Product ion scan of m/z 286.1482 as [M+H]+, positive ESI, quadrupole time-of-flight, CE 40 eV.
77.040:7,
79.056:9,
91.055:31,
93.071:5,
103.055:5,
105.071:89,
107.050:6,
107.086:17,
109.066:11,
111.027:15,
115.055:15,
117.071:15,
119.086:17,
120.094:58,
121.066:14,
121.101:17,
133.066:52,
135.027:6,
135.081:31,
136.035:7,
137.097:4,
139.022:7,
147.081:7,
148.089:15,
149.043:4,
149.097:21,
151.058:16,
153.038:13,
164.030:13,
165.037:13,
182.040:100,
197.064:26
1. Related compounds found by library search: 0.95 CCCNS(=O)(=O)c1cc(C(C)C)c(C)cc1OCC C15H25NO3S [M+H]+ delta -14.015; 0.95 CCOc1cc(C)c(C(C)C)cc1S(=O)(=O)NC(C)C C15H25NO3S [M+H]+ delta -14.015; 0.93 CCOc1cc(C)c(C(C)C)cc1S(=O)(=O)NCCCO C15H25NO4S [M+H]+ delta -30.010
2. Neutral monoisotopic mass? 285.1399
3. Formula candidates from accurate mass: C11H22ClF2N3O (-3.6 ppm), C14H23NO3S (+3.7 ppm), C9H21F2N5OS (-9.0 ppm); 19 CHNOPSFCl formulas within 10 ppm
4. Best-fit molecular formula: C14H23NO3S
5. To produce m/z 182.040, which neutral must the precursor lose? C5H14NO
6. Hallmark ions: 91.055 = benzyl/tropylium
7. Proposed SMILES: CCNS(=O)(=O)c1cc(C(C)C)c(C)cc1OCC
